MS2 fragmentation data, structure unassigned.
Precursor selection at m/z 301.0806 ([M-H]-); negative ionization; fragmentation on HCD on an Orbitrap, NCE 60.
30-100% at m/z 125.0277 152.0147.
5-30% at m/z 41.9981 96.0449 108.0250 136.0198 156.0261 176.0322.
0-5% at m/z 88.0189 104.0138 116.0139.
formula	C13H13F3N2O3
groups	amide; lactam; benzene ring; aryl fluoride
smiles	O=C1CCCC(C(=O)Nc2ccc(OC(F)F)c(F)c2)N1
